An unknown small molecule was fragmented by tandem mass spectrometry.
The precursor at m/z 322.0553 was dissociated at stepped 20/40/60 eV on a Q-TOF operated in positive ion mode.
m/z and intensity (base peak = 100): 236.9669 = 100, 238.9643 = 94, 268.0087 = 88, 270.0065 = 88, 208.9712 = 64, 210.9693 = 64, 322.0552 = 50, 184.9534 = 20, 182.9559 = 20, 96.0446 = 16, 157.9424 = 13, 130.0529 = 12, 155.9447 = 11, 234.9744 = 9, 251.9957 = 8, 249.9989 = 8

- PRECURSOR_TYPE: [M+H]+
- Mass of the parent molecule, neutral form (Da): 321.0477
- Precursor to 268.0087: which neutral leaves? C4H6
- Molecular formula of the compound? C14H16BrN3O
- Anyone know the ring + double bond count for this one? 8
- Anyone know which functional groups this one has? tertiary amine; pyridine; pyrimidine; aryl bromide
- Connectivity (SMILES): CN(Cc1cc(=O)n2cc(Br)ccc2n1)CC1CC1
